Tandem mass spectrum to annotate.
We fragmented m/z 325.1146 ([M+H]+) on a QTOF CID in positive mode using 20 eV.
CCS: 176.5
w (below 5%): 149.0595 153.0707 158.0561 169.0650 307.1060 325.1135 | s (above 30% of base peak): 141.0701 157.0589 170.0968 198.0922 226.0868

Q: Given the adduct [M+H]+, what is the neutral mass? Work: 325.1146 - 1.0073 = 324.1073 Da.
Considering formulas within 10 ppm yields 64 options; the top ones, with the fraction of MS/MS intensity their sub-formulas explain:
C9H12F4N8O +0.9 ppm, 100%
C14H20N4OS2 -1.6 ppm, 100%
C8H19F3N4O4S -1.8 ppm, 100%
C14H12N8O2 -3.1 ppm, 100%
C16H15F3N2O2 -3.8 ppm, 100%
Coverage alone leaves C16H15F3N2O2 and C14H12N8O2 tied. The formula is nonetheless C16H15F3N2O2 (-3.8 ppm, RDBE 9).
Fragments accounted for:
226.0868 C14H12NO2+, loss of C2H4F3N
170.0968 C12H12N+, loss of C4H4F3NO2
169.0650 C12H9O+, loss of C4H7F3N2O
157.0589 C4H8F3N2O+, loss of C12H8O
141.0701 C11H9+, loss of C5H7F3N2O2
Likely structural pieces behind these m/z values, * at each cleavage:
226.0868 *C(=O)CNC(=O)Cc1ccc2ccccc2c1
169.0650 *C(=O)Cc1ccc2ccccc2c1
157.0589 *NCC(=O)NCC(F)(F)F
141.0701 *Cc1ccc2ccccc2c1
Record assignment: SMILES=O=C(CNC(=O)Cc1ccc2ccccc2c1)NCC(F)(F)F; formula=C16H15F3N2O2
